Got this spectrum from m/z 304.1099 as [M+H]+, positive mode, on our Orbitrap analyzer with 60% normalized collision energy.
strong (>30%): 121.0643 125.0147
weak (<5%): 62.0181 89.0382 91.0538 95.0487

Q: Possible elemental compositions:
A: C17H18ClNO2 (+0.1 ppm), C10H17F4N3OS (-0.7 ppm), C13H19FNO4P (-3.1 ppm), C12H18ClF4NO (+4.4 ppm); 20 CHNOPSFCl formulas within 5 ppm
Q: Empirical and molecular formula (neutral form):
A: C17H18ClNO2
Q: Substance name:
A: N-(2-chlorobenzyl)-3-(4-methoxyphenyl)propanamide
Q: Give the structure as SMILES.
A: COc1ccc(CCC(=O)NCc2ccccc2Cl)cc1
